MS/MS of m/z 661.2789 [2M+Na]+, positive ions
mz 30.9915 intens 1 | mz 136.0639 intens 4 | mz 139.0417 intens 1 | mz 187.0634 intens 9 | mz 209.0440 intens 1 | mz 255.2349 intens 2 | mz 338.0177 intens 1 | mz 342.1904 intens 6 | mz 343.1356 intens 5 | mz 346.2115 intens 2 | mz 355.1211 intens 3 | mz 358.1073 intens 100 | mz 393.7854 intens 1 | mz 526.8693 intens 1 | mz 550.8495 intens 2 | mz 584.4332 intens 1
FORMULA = C18H17N5O
FRAGMENTS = 187.0634 C9H7N4O+
RDBE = 13
SMILES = O=C(Nc1cccnc1-n1cccn1)NC1CC1c1ccccc1
INSTRUMENT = Bruker timsTOF Pro 2
COLLISION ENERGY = 20/40/60 eV combined
CCS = 295.3
